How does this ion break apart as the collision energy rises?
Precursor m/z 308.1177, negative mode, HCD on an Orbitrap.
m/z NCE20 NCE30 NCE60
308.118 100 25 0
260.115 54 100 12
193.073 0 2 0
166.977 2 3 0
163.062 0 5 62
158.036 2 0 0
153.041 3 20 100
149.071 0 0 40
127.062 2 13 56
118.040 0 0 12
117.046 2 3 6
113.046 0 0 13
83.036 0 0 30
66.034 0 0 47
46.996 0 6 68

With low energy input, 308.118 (C13H18N5O2S-) is the prominent product ion; with high energy input, 153.041 (C5H5N4O2-) is.
ADDUCT	[M-H]-
FRAGMENTS	260.115 C12H14N5O2-; 163.062 C7H7N4O-; 153.041 C5H5N4O2-; 149.071 C8H9N2O-; 127.062 C4H7N4O-; 113.046 C3H5N4O-; 83.036 C2H3N4-; 66.034 C4H4N-
FORMULA	C13H19N5O2S
SMILES	COCc1nc(NC(=O)C(CCSC)n2cccc2)n[nH]1
